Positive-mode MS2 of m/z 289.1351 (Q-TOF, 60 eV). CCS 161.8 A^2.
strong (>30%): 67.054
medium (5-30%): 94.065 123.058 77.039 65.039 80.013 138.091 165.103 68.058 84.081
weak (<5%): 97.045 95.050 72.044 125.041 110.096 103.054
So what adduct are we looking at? [M+H]+
What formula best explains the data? C16H17FN2O2
Enter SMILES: N#CC1(C(=O)N2CCOc3cccc(F)c3C2)CCCC1
